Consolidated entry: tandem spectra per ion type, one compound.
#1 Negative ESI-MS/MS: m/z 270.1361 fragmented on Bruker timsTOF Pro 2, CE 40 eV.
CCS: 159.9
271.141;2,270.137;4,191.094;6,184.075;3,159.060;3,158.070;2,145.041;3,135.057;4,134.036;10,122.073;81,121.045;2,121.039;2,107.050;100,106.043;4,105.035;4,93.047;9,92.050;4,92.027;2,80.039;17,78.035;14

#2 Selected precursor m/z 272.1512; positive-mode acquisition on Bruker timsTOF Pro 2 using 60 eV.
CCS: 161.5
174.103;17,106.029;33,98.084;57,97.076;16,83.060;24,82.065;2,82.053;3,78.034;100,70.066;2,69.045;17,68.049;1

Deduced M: 271.1434 from 270.1361 as [M-H]-; 271.1439 from 272.1512 as [M+H]+.
What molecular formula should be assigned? C14H17N5O
Q: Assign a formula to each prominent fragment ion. from the [M+H]+ precursor, 106.029 C6H4NO+, 98.084 C5H10N2+, 83.060 C4H7N2+, 78.034 C5H4N+, 69.045 C3H5N2+
In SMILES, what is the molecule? c1(C2CN(C(=O)c3ccncc3)CCN2C)ncc[nH]1
